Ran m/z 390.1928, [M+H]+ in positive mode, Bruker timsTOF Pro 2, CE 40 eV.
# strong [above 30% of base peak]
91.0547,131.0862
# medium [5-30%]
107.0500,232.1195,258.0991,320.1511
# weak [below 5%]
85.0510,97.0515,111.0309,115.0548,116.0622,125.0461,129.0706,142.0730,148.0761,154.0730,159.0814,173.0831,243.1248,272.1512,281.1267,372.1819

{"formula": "C22H23N5O2", "smiles": "O=C(Cn1cnc(NC(=O)C(c2ccccc2)C2CC2)n1)NCc1ccccc1"}
